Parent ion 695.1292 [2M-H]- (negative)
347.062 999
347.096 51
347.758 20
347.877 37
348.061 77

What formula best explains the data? C15H13FN4O3S. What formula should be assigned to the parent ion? C30H25F2N8O6S2-. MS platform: Bruker timsTOF Pro 2. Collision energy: 20 eV. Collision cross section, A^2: 245.2.
